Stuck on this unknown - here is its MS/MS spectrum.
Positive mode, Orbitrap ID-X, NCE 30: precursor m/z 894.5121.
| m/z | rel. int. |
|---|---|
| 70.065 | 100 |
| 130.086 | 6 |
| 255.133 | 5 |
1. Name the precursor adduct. [M+H]+
2. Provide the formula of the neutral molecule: C50H67N7O8
3. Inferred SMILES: COC(=O)NC(C(=O)N1CCCC1C(=O)Nc1ccc(C2CCC(c3ccc(NC(=O)C4CCCN4C(=O)C(NC(=O)OC)C(C)C)cc3)N2c2ccc(C(C)(C)C)cc2)cc1)C(C)C
4. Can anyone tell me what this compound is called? Ombitasvir
